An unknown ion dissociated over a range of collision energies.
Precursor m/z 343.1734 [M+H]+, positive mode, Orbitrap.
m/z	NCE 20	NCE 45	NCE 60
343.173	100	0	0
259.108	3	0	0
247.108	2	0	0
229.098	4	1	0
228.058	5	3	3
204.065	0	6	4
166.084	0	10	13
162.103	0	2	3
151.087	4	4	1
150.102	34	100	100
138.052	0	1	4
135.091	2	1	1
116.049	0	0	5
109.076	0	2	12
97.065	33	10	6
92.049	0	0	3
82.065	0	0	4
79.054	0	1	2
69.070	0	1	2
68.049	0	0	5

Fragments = 166.084 C7H11F3N+; 150.102 C8H12N3+; 109.076 C6H9N2+; 97.065 C6H9O+
Formula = C16H21F3N4O
Smiles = C1CC1c1cc(NC(=O)C2CCCN(CC(F)(F)F)C2)nc(C)n1
